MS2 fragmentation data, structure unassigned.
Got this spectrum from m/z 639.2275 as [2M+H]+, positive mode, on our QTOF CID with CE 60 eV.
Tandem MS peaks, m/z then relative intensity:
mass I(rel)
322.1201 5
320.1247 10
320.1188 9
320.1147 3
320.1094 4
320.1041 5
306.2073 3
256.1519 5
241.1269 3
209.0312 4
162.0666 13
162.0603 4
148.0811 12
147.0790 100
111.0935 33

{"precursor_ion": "C28H35N10O4S2+", "fragments": "111.0935 C6H11N2+", "formula": "C14H17N5O2S", "name": "1-ethyl-2-methyl-N-(2-methyl-1H-1,3-benzodiazol-5-yl)-1H-imidazole-4-sulfonamide", "smiles": "CCn1cc(S(=O)(=O)Nc2ccc3[nH]c(C)nc3c2)nc1C"}
